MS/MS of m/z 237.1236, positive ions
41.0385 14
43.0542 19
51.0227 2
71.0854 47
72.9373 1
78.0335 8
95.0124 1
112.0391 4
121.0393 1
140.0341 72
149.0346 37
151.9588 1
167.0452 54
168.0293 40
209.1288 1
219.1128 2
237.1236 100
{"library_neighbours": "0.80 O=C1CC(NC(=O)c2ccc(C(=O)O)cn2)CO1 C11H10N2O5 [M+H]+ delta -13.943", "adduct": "[M+H]+", "formula": "C12H16N2O3", "groups": "carboxylic acid, amide, pyridine", "smiles": "CC(C)(C)CNC(=O)c1ccc(C(=O)O)cn1", "instrument": "Orbitrap ID-X", "collision_energy": "stepped or merged NCE 20/30/60"}
